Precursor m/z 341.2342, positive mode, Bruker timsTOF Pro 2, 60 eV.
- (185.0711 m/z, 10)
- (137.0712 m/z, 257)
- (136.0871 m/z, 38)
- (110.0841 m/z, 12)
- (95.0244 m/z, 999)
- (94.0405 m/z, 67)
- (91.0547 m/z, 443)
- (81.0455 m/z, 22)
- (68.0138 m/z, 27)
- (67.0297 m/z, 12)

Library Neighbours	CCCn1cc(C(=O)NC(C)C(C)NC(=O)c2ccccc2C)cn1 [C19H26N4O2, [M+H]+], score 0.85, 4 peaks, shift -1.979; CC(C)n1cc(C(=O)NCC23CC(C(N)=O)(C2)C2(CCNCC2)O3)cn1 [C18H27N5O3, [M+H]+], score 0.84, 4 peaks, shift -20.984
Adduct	[M+H]+
Formula	C20H28N4O
Fragments	137.0712 C7H9N2O+; 95.0244 C4H3N2O+; 91.0547 C7H7+
Diagnostic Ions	91.0547 = benzyl/tropylium
Smiles	CC1CN(Cc2ccccc2)CCCN1C(=O)c1cn(C(C)C)cn1
